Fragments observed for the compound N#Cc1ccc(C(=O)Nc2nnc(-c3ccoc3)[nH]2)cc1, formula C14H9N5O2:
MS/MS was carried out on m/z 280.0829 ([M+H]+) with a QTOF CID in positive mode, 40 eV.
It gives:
(262.072 100) <C14H8N5O+>; (234.077 7) <C13H8N5+>
(207.078 4); (206.071 2)
(152.050 6); (150.052 5) <C6H6N4O+>
(130.030 64) <C8H4NO+>; (129.044 9) <C8H5N2+>
(120.043 3) <C7H6NO+>; (106.039 4) <C5H4N3+>
(106.029 6); (102.034 36) <C7H4N+>
(81.046 4); (75.011 6)
